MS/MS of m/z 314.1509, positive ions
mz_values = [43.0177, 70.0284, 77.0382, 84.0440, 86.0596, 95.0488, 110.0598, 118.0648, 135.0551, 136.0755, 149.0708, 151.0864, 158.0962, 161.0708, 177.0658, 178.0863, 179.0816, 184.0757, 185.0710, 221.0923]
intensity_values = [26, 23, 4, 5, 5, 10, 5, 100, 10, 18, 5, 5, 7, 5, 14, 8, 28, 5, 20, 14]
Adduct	[M+H]+
Formula	C17H19N3O3
Fragments	221.0923 C11H13N2O3+, 185.0710 C11H9N2O+, 179.0816 C9H11N2O2+, 177.0658 C9H9N2O2+, 135.0551 C7H7N2O+, 86.0596 C4H8NO+, 70.0284 C3H4NO+, 43.0177 C2H3O+
Smiles	c1(-n2c(C)c(C(C)=O)c(N3CCOCC3)nc2=O)ccccc1
Instrument	Orbitrap ID-X
Collision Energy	NCE 60
